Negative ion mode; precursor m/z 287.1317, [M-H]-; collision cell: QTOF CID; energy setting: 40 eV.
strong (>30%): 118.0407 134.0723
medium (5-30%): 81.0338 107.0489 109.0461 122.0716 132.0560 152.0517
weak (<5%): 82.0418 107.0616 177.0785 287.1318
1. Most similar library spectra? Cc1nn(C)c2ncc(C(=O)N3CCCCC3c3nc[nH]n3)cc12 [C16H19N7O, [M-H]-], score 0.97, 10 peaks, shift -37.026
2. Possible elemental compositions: C7H19ClF2N8 (+0.2 ppm), C15H17FN4O (+1.2 ppm), C17H21ClN2 (-1.2 ppm), C12H18F2N4O2 (-2.8 ppm); 24 CHNOPSFCl formulas within 10 ppm
3. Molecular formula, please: C15H17FN4O
4. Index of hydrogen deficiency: 9
5. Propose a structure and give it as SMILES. Cc1cc(F)ccc1C(=O)N1CCCCC1c1nc[nH]n1
